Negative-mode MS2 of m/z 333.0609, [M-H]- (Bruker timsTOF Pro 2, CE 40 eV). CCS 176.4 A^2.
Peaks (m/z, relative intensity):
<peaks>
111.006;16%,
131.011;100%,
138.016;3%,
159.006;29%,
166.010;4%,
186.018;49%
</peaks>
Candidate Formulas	C15H9F3N4O2 (+1.2 ppm), C13H14F3N2O3P (-3.7 ppm), C18H16F2S2 (+6.1 ppm); 105 CHNOPSFCl formulas within 10 ppm
Formula	C15H9F3N4O2
Groups	amide, benzene ring, pyridine, aryl fluoride
Smiles	O=C(NCc1nc(-c2ccccn2)no1)c1cc(F)c(F)c(F)c1
